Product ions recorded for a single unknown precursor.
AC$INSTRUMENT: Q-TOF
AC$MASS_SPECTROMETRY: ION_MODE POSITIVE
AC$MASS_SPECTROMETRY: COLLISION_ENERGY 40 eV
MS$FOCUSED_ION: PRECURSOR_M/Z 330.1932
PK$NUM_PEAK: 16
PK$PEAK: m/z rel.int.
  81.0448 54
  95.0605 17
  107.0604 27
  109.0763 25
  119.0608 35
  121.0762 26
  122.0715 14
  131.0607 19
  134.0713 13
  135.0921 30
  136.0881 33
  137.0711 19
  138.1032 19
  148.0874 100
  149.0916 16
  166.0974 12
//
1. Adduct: [M+H]+
2. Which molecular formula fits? C17H23N5O2
3. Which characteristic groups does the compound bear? secondary amine; pyrazole
4. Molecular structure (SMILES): c1(C2CC2)noc(CNC2CCOC2c2ccnn2CC2CC2)n1
